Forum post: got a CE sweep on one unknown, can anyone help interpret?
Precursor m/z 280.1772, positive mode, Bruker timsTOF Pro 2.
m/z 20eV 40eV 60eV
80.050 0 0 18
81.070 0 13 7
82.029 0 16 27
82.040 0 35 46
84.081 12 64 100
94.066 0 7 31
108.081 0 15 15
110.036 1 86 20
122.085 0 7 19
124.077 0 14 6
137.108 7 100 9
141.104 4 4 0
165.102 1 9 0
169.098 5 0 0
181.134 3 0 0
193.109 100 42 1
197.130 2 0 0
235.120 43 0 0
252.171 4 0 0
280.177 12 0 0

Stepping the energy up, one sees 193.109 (C9H13N4O+) lose its lead to 84.081 (C5H10N+).
Selected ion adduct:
[M+H]+
Give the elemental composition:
C13H21N5O2
Structure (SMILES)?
CCNC(=O)CC1CCCCN1C(=O)c1cnnn1C
